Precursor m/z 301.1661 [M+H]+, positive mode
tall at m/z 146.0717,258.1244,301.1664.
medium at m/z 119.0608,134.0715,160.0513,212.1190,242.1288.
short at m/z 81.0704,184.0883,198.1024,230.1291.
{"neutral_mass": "300.1586", "formula": "C16H20N4O2", "fragments": "258.1244 C14H16N3O2+, 146.0717 C8H8N3+, 134.0715 C7H8N3+", "smiles": "C1C2COCCC2(C(=O)NC)CN1c1cc(C)ncc1C#N", "instrument": "Bruker timsTOF Pro 2", "collision_energy": "40 eV", "ccs": "176.3"}
